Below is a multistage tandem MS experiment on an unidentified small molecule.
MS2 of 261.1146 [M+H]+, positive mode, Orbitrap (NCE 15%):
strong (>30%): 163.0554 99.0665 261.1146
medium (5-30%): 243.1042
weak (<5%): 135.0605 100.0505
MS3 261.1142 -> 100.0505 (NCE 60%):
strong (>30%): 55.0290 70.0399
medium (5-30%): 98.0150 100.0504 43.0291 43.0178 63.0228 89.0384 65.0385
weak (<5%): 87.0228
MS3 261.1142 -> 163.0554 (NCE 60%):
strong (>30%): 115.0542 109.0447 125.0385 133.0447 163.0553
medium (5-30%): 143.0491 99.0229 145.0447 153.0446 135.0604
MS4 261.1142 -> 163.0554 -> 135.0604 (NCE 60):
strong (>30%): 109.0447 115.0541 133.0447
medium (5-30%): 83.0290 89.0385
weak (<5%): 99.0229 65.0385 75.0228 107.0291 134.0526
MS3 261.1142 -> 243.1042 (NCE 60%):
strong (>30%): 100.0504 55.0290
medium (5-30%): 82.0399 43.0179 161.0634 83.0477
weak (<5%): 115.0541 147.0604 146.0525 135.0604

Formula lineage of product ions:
C13H14FN4O+ -(C3H6N4)-> C10H8FO+ -(CO)-> C9H8F+
C13H14FN4O+ -(H2O)-> C13H12FN4+
formula: C13H13FN4O
smiles: O=C(NCc1ncn[nH]1)C1CC1c1ccc(F)cc1
